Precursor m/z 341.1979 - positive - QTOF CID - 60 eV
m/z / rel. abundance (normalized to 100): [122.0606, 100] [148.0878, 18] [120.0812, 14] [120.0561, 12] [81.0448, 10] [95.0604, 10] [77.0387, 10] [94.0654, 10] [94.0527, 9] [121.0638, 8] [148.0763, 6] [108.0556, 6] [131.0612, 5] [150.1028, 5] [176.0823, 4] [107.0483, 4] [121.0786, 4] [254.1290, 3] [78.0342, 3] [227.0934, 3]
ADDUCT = [M+H]+
PRECURSOR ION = C19H25N4O2+
FRAGMENTS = 148.0878 C8H10N3+; 148.0763 C9H10NO+; 122.0606 C7H8NO+; 120.0812 C8H10N+; 120.0561 C6H6N3+; 94.0654 C6H8N+; 81.0448 C4H5N2+; 77.0387 C6H5+
FORMULA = C19H24N4O2
GROUPS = amide, aniline nitrogen, benzene ring, pyrrolidine
SMILES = Cc1cc(OC(C)C)ccc1NC(=O)c1ccc(N2CCCC2)nn1
